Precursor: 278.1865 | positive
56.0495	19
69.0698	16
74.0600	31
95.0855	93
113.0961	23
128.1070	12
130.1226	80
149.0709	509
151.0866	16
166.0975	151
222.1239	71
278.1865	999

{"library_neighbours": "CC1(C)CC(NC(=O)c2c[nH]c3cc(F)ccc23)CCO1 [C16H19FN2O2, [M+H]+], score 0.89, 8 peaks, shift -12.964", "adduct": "[M+H]+", "formula": "C15H23N3O2", "fragments": "166.0975 C8H12N3O+; 149.0709 C8H9N2O+; 95.0855 C7H11+", "groups": "amide; pyrimidine", "smiles": "CC(C)c1ncncc1C(=O)NC1CCOC(C)(C)C1", "instrument": "Orbitrap ID-X", "collision_energy": "20% (normalized)"}
